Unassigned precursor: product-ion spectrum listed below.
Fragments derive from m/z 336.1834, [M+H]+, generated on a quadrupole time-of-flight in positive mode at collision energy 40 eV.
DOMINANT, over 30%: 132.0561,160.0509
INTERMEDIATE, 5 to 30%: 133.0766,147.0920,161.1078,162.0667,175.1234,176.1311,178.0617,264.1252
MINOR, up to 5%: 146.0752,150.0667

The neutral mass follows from [M+H]+ as 336.1834 - 1.0073 = 335.1761 Da.
With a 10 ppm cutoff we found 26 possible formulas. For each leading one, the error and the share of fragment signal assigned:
C17H26N3O2P -0.4 ppm, 95%
C18H26ClN3O -0.9 ppm, 93%
C16H22FN5O2 +1.1 ppm, 95%
C19H21N5O +4.5 ppm, 97%
C16H25N5OS -5.5 ppm, 94%
Chosen: C19H21N5O. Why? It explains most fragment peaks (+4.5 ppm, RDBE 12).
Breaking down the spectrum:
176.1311 C11H16N2+, loss of C8H6N3O
162.0667 C8H8N3O+, loss of C11H14N2
160.0509 C8H6N3O+, loss of C11H16N2
133.0766 C8H9N2+, loss of C11H13N3O
132.0561 C7H6N3+, loss of C12H16N2O
Portions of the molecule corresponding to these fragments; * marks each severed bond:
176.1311 *N1c2ccccc2N(C)CCC1C
162.0667 *C(=O)c1ccnc2c1ncn2C
160.0509 *C(=O)c1ccnc2c1ncn2C
132.0561 *c1ccnc2c1ncn2C
Here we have 2,5-dimethyl-1-{3-methyl-3H-imidazo[4,5-b]pyridine-7-carbonyl}-2,3,4,5-tetrahydro-1H-1,5-benzodiazepine, C19H21N5O, whose SMILES is CC1CCN(C)c2ccccc2N1C(=O)c1ccnc2c1ncn2C.
